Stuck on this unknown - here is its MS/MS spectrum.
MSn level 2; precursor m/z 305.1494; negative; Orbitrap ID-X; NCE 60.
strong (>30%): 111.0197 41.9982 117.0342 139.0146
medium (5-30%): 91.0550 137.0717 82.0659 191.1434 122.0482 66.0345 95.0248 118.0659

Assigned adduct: [M-H]-. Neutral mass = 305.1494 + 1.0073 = 306.1567 Da.
Formula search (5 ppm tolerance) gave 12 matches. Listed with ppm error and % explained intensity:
C10H23N6O3P -0.8 ppm, 84%
C9H19FN8O3 +0.9 ppm, 84%
C16H22N2O4 -4.2 ppm, 100%
Final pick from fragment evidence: C16H22N2O4, at -4.2 ppm, RDBE 7.
Fragment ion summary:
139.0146 C5H3N2O3-, loss of C11H18O
137.0717 C7H9N2O-, loss of C9H12O3
122.0482 C6H6N2O-, loss of C10H15O3
117.0342 C8H5O-, loss of C8H16N2O3
111.0197 C4H3N2O2-, loss of C12H18O2
91.0550 C7H7-, loss of C9H14N2O4
82.0659 C5H8N-, loss of C11H13NO4
66.0345 C4H4N-, loss of C12H17NO4
41.9982 CNO-, loss of C15H21NO3; cyanate
Explained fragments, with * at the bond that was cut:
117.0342 *C(*)(O)Cc1ccccc1
91.0550 *Cc1ccccc1
The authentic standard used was Diatretol, C16H22N2O4, SMILES COC1(CC(C)C)NC(=O)C(O)(Cc2ccccc2)NC1=O.
Based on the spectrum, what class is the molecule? Amino acids, peptides, and analogues
Which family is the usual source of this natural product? Tricholomataceae
